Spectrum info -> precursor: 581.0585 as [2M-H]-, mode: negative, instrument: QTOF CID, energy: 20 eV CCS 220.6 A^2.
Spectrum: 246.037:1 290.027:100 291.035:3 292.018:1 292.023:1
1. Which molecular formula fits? C11H14ClNO4S
